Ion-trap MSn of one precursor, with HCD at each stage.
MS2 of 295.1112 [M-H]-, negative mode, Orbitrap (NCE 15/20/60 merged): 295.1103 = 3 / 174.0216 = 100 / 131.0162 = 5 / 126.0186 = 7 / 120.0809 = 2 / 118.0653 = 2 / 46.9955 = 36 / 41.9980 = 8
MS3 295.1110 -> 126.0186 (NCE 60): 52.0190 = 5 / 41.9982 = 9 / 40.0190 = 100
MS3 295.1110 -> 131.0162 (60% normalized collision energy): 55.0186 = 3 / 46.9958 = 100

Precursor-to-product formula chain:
C14H19N2O3S- -(C9H12N2O)-> C5H7O2S-
Formula: C14H20N2O3S
Smiles: C(CSC)C(NC(=O)N(CC)c1ccccc1)C(=O)O
